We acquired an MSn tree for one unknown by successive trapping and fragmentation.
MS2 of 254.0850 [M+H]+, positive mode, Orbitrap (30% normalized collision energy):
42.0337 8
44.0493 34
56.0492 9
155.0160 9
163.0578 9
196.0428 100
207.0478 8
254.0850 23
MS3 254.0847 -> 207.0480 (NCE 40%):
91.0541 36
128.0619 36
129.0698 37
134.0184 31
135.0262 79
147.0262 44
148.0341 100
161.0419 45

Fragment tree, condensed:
C12H16NO3S+ -(CH5NO)-> C11H11O2S+
Question: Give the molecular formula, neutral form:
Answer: C12H15NO3S
Question: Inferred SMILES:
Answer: O=C(O)c1cc2c(s1)CCOC21CCNCC1
